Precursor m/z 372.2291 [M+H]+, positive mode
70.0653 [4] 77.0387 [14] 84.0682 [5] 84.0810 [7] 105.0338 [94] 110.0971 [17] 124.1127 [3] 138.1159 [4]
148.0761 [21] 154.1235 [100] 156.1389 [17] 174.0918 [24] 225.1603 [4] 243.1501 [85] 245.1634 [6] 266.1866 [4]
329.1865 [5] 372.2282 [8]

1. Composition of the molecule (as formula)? C21H29N3O3
2. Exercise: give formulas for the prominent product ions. 243.1501 C15H19N2O+; 174.0918 C11H12NO+; 156.1389 C9H18NO+; 154.1235 C9H16NO+; 148.0761 C9H10NO+; 110.0971 C7H12N+; 105.0338 C7H5O+; 77.0387 C6H5+
3. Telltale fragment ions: 105.0338 = benzoyl; 84.0810 = tetrahydropyridinium (piperidine type); 77.0387 = phenyl
4. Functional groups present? amide, lactam, tertiary amine, benzene ring, piperazine
5. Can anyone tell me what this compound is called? 3-(4-benzoylpiperazin-1-yl)-1-(oxan-4-yl)piperidin-2-one
6. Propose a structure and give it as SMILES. O=C(c1ccccc1)N1CCN(C2CCCN(C3CCOCC3)C2=O)CC1
7. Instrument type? Bruker timsTOF Pro 2
8. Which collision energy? 40 eV
9. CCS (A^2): 198.4
